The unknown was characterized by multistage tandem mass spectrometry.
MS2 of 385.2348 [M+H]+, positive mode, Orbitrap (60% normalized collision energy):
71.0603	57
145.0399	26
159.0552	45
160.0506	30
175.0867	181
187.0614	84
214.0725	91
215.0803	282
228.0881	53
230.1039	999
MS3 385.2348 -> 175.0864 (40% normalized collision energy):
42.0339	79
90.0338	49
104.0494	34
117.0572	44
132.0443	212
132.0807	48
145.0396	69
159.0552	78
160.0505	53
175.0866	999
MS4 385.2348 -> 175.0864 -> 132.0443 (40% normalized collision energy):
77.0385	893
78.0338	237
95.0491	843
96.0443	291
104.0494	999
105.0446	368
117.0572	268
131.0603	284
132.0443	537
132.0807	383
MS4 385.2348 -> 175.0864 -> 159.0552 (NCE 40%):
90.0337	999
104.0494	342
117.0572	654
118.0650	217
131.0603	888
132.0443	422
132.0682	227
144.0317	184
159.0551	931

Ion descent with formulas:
C20H29N6O2+ -(C10H18N4O)-> C10H11N2O+ -(C2H5N)-> C8H6NO+
C20H29N6O2+ -(C10H18N4O)-> C10H11N2O+ -(CH4)-> C9H7N2O+
FORMULA: C20H28N6O2
SMILES: CN(C)c1ncn(-c2cccc(NC(=O)N3CCC(C4CCOCC4)C3)c2)n1
